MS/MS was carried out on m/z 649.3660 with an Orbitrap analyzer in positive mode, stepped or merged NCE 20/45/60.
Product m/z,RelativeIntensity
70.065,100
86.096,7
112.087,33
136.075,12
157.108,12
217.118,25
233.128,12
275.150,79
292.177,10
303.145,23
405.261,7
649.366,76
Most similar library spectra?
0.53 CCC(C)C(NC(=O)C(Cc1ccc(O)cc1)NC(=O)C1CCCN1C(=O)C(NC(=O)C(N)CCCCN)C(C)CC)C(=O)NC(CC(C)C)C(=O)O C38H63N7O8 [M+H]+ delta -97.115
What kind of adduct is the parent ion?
[M+H]+
Which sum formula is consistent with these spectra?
C30H48N8O8
Fragment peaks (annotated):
303.145 C15H19N4O3+; 275.150 C14H19N4O2+; 217.118 C9H17N2O4+; 112.087 C5H10N3+; 70.065 C4H8N+
What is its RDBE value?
11
Substructure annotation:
carboxylic acid; amide; phenol; alcohol; primary amine; guanidine; benzene ring
Structure, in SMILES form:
CC(C)CC(NC(=O)C(Cc1ccc(O)cc1)NC(=O)C(N)CCCN=C(N)N)C(=O)N1CCCC1C(=O)NC(C(=O)O)C(C)O
Name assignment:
proctolin
